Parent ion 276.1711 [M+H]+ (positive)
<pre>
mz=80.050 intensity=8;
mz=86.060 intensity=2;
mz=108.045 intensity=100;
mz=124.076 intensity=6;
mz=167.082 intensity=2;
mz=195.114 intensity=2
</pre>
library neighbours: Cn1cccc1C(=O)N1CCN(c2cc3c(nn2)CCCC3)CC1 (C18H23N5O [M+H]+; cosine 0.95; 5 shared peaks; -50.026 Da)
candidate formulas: C8H21N9S (-0.9 ppm), C15H21N3O2 (+1.6 ppm), C8H18FN9O (+7.2 ppm); 8 CHNOPSFCl formulas within 10 ppm
formula: C15H21N3O2
fragments: 124.076 C7H10NO+; 108.045 C6H6NO+; 80.050 C5H6N+
name: 1-[1-(1-methyl-1H-pyrrole-2-carbonyl)piperidin-4-yl]pyrrolidin-2-one
smiles: Cn1cccc1C(=O)N1CCC(N2CCCC2=O)CC1
instrument: Bruker timsTOF Pro 2
collision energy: 40 eV
ccs: 162.3
